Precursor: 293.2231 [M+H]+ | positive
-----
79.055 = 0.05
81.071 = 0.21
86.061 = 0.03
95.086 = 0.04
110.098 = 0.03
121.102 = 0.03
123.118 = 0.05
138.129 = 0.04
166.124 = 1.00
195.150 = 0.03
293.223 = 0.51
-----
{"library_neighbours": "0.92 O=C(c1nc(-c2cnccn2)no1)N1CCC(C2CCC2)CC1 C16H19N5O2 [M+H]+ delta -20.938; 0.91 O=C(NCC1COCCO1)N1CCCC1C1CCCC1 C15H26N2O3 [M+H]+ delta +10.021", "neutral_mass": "292.2151", "formula": "C17H28N2O2", "fragments": "166.124 C10H16NO+; 123.118 C9H15+; 95.086 C7H11+; 81.071 C6H9+; 79.055 C6H7+", "smiles": "O=C(NC1CC12CCOCC2)N1CCC2(CCCCC2)C1", "instrument": "Bruker timsTOF Pro 2", "collision_energy": "stepped 20/40/60 eV", "ccs": "174.6"}
